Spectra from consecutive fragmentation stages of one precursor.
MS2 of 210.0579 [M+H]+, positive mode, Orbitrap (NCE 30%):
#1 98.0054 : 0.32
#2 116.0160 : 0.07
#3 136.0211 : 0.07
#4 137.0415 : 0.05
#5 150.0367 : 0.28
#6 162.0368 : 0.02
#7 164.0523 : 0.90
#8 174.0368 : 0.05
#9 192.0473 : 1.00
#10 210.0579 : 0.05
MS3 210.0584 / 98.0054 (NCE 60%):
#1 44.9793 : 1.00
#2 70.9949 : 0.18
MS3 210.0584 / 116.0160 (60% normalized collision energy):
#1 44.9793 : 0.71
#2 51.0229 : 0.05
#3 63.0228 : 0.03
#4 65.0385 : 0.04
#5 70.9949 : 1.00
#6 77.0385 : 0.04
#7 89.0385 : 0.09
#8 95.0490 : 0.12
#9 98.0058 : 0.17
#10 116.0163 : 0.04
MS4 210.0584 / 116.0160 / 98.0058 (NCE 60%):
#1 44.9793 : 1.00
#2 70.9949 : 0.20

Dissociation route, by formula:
C10H12NO2S+, minus C6H8O2 gives C4H4NS+
formula	C10H11NO2S
smiles	O=C(O)C1C2CCC1(c1cscn1)C2
